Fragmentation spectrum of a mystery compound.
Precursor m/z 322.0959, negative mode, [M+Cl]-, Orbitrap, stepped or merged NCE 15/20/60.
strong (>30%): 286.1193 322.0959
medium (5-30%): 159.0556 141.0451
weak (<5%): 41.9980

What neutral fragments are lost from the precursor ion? ClH (hydrogen chloride) to 286.1193. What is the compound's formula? C15H17N3O3. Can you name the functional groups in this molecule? amide; alcohol; benzene ring; indole; piperidine. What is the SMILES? NC(=O)C1(O)CCN(C(=O)c2cccc3cc[nH]c23)CC1. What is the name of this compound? 4-hydroxy-1-(1H-indole-7-carbonyl)piperidine-4-carboxamide.
